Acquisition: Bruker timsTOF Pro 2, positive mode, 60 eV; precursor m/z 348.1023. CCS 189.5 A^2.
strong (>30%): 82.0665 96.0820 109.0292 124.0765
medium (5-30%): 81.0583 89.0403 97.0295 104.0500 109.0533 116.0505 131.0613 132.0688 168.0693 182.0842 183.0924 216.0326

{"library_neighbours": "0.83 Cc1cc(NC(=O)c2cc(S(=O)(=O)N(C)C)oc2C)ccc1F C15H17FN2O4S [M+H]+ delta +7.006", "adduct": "[M+H]+", "formula": "C16H17N3O4S", "fragments": "131.0613 C8H7N2+; 109.0292 C6H5O2+; 82.0665 C5H8N+", "smiles": "Cc1oc(S(=O)(=O)N(C)C)cc1C(=O)Nc1ccc2[nH]ccc2c1"}
